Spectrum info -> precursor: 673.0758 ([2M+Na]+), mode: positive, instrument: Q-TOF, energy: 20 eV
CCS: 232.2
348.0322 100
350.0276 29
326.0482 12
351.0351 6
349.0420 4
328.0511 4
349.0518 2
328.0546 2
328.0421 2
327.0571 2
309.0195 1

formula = C14H10ClF2N3O2
fragments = 348.0322 C14H10ClF2N3NaO2+
